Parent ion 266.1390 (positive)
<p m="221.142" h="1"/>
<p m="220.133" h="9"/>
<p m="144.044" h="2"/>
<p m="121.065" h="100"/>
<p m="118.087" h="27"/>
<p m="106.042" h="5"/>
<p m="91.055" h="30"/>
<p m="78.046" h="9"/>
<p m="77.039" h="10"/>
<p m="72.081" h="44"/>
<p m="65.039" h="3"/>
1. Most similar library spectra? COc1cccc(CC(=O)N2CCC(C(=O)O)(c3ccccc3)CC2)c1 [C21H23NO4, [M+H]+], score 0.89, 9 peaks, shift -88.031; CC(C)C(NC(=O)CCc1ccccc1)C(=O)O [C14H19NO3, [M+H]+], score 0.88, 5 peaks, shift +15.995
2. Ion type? [M+H]+
3. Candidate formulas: C14H19NO4 (+1.2 ppm), C11H20FNO5 (-3.1 ppm), C15H15N5 (-3.9 ppm), C15H20FNS (+6.3 ppm); 12 CHNOPSFCl formulas within 10 ppm
4. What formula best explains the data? C14H19NO4
5. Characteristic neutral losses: CH2O2 (formic acid (or H2O + CO)) to 220.133
6. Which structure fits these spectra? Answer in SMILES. COc1cccc(CC(=O)NC(C(=O)O)C(C)C)c1
7. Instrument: Bruker timsTOF Pro 2
8. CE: 20/40/60 eV combined
9. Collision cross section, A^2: 160.5
